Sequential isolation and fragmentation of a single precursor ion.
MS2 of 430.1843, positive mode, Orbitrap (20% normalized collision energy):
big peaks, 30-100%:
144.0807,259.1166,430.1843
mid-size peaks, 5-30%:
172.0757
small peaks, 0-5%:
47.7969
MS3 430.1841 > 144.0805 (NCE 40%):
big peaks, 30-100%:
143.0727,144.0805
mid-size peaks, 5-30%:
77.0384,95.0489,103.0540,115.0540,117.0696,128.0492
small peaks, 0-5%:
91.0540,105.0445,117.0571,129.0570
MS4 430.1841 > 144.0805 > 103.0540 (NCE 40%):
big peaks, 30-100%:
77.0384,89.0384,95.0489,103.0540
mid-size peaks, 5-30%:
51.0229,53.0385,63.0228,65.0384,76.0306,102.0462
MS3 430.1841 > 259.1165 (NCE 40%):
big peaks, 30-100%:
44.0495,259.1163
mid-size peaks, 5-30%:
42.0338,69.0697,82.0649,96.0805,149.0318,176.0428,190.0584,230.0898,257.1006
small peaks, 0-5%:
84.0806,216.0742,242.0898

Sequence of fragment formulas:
C22H23F3N5O+ -(C12H13F3N4O)-> C10H10N+ -(C2H3N)-> C8H7+
C22H23F3N5O+ -(C11H9NO)-> C11H14F3N4+
Q: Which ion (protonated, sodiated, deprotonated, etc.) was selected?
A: [M+H]+
Q: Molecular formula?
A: C22H22F3N5O
Q: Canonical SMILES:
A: Cn1cc(CC(=O)N2CC3CN(c4nccc(C(F)(F)F)n4)CC3C2)c2ccccc21
